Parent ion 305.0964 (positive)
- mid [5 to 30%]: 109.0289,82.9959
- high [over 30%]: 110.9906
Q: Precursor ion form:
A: [M+H]+
Q: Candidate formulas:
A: C15H16N2O3S (+3.2 ppm), C12H20ClF3OS (+5.2 ppm), C15H19ClF2S (+8.9 ppm); 60 CHNOPSFCl formulas within 10 ppm
Q: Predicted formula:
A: C15H16N2O3S
Q: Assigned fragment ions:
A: 110.9906 C5H3OS+, 109.0289 C6H5O2+, 82.9959 C4H3S+
Q: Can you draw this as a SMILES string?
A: Cc1ccc(C(=O)N2CCN(C(=O)c3ccsc3)CC2)o1
Q: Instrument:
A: Bruker timsTOF Pro 2
Q: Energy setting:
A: 40 eV
Q: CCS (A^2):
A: 172.1
